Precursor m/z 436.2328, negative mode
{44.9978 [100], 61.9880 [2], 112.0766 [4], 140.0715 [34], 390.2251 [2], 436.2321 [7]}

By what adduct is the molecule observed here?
[M+HCOO]-
Monoisotopic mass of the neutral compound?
391.2359
Which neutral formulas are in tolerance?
C17H33F4NO4 (+0.1 ppm), C22H33NO5 (-3.3 ppm), C18H34F5NS (+3.5 ppm), C16H31F2N7S (+4.2 ppm); 16 CHNOPSFCl formulas within 5 ppm
What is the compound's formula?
C22H33NO5
Q: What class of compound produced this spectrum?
Organoheterocyclic compounds > Naphthofurans
Biosynthetic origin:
Terpenoids / Sesquiterpenoids / Drimane sesquiterpenoids
Assigned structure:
CC(=O)NC(C(=O)OC1CCC(C)(C)C2CCC3=C(COC3=O)C12C)C(C)C
What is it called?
Purpuride
Reported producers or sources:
Penicillium purpurogenum
Which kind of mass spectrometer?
Orbitrap ID-X
Energy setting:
merged NCE 15/20/60
